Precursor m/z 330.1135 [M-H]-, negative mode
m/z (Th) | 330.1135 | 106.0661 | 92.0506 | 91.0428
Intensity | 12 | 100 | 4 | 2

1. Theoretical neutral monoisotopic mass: 331.1208
2. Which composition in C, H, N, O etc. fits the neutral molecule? C21H17NO3
3. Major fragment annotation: 106.0661 C7H8N-, 92.0506 C6H6N-
4. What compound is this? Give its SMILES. O=C(O)c1ccccc1-c1ccccc1C(=O)N(C)c1ccccc1
5. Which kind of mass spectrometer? Orbitrap ID-X, MSn scans merged into one pseudo-MS2
6. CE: merged NCE 20/30/40/60
